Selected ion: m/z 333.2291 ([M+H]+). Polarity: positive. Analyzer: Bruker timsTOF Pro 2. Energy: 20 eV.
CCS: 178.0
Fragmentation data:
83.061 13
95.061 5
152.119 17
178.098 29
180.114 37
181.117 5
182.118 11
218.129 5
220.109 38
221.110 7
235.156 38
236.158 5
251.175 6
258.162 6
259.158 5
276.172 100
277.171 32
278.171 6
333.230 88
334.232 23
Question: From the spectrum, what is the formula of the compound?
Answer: C18H28N4O2
Question: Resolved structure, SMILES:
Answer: Cn1ccnc1C1C(NC2COC(C)(C)C2)CCC(=O)N1C1CC1
